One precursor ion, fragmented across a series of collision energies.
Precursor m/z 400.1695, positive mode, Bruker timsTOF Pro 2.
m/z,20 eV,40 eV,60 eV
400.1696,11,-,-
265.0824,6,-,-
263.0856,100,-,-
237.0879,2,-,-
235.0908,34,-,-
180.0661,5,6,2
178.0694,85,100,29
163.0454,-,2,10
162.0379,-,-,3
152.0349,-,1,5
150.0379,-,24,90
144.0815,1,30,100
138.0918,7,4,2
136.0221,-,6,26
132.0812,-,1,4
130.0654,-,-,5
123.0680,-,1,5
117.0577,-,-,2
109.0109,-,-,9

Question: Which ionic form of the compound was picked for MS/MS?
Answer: [M+H]+
Question: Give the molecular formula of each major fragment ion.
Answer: 235.0908 C12H15N2OS+, 178.0694 C10H12NS+, 163.0454 C9H9NS+, 150.0379 C8H8NS+, 144.0815 C10H10N+, 136.0221 C7H6NS+
Question: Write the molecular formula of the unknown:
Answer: C21H25N3O3S
Question: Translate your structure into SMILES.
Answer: COc1ccc(C)cc1NC(=O)CNC(=O)CN1CCCSc2ccccc21
